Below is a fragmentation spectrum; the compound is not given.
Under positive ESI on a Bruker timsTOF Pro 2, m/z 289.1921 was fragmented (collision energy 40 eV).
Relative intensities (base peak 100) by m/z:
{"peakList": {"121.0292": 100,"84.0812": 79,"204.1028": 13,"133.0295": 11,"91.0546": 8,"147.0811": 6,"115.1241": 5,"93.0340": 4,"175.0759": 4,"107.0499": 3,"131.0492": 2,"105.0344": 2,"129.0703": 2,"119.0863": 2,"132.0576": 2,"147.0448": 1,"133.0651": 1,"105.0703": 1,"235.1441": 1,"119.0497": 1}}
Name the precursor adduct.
[M+H]+
What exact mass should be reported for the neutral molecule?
288.1838
Exercise: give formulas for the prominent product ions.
204.1028 C12H14NO2+, 147.0811 C10H11O+, 133.0295 C8H5O2+, 121.0292 C7H5O2+, 115.1241 C6H15N2+, 93.0340 C6H5O+, 91.0546 C7H7+, 84.0812 C5H10N+
Write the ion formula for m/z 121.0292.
C7H5O2+
Are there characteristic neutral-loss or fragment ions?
105.0344 = benzoyl, 84.0812 = tetrahydropyridinium (piperidine type)
Give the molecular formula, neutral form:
C17H24N2O2
What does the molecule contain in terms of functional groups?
amide, secondary amine, benzene ring, piperidine
Top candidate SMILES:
CNC1CCCN(C(=O)c2ccccc2OCC2CC2)C1
